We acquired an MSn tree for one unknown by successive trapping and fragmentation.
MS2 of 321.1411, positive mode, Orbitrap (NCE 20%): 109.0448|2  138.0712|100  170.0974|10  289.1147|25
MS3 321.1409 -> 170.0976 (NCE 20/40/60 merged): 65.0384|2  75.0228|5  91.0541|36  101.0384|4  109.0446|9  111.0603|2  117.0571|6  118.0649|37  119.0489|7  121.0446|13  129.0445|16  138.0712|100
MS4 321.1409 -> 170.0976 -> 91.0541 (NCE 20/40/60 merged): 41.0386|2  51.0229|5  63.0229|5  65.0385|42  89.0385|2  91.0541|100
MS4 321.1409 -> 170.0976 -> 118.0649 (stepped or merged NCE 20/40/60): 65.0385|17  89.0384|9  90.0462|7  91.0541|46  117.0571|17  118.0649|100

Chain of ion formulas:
C17H19F2N2O2+ -(C8H6FNO)-> C9H13FNO+ -(C2H6FNO)-> C7H7+
C17H19F2N2O2+ -(C8H6FNO)-> C9H13FNO+ -(CH5FO)-> C8H8N+
1. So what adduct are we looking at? [M+H]+
2. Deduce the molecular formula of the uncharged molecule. C17H18F2N2O2
3. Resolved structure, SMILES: COC(CNC(=O)NCc1ccc(F)cc1)c1cccc(F)c1
